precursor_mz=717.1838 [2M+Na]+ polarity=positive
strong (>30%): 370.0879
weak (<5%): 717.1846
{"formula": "C18H15F2NO4", "instrument": "Bruker timsTOF Pro 2", "collision_energy": "stepped 20/40/60 eV", "ccs": "246.9"}
